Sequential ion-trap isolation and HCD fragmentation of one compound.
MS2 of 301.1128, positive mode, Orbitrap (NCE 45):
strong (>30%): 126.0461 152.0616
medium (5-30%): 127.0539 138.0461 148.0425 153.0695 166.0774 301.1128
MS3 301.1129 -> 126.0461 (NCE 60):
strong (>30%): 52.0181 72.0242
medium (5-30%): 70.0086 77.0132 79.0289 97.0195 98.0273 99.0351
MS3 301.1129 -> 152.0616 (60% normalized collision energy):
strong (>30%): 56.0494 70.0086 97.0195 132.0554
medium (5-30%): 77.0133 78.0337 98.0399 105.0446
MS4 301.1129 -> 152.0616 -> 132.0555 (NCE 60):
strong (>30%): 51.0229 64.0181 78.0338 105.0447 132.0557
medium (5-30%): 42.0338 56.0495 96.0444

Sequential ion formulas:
C12H18FN4O2S+ -(C7H13NO2S)-> C5H5FN3+
C12H18FN4O2S+ -(C5H11NO2S)-> C7H7FN3+ -(FH)-> C7H6N3+
Q: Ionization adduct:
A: [M+H]+
Q: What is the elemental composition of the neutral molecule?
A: C12H17FN4O2S
Q: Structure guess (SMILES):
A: CN(CC1CN(c2ncncc2F)C1)S(=O)(=O)C1CC1
